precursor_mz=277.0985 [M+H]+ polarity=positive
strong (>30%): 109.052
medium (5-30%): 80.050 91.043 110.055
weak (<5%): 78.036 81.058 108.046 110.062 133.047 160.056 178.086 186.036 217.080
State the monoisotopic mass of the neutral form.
276.0910
Which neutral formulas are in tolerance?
C14H13FN2O3 (+0.7 ppm), C16H17ClO2 (-1.8 ppm), C17H12N2O2 (+4.9 ppm), C8H18ClFN2O5 (+8.7 ppm), C12H12F4N2O (+9.6 ppm); 38 CHNOPSFCl formulas within 10 ppm
Molecular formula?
C14H13FN2O3
Note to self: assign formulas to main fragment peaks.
109.052 C6H7NO+, 81.058 C5H7N+
From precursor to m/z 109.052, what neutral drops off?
C8H7FNO2
Assigned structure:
COc1cc(F)ccc1NC(=O)c1ccn(C)c(=O)c1
Instrument:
Bruker timsTOF Pro 2
Energy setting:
60 eV
Collision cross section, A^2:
166.4
